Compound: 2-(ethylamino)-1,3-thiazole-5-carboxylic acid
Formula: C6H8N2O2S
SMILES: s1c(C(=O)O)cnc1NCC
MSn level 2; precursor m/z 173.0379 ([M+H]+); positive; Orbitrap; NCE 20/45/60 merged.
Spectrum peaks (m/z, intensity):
- strong: 101.016 [C3H5N2S+] 173.038 [C6H9N2O2S+]
- medium: 58.995 68.013 74.006 145.006 [C4H5N2O2S+]
- weak: 42.034 [C2H4N+] 59.990 97.007 97.993 [C3H2N2S+] 126.996 [C4H3N2OS+]
